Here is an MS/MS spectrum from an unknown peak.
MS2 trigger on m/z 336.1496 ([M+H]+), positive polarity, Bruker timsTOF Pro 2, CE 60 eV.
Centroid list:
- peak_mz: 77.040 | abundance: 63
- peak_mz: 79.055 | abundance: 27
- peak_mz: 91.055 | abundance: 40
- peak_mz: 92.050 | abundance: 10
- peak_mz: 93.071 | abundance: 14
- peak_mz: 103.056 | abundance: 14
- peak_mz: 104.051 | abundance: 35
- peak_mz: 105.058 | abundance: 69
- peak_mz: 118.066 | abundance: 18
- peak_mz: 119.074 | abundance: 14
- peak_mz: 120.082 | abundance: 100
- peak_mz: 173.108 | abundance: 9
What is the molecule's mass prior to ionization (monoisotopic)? 335.1416
The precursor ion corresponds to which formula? C15H22N5O2S+
Fragment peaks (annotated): 120.082 C8H10N+, 105.058 C7H7N+, 104.051 C7H6N+, 91.055 C7H7+, 77.040 C6H5+
Formula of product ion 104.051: C7H6N+
Fragment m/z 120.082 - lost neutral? C7H12N4O2S
Motif-indicating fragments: 77.040 = phenyl
What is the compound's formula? C15H21N5O2S
How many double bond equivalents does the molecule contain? 8
Substructures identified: aniline nitrogen, sulfonamide, benzene ring, pyrrolidine
Assigned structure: CN(C)c1cccc(S(=O)(=O)N2CCCC2c2nncn2C)c1
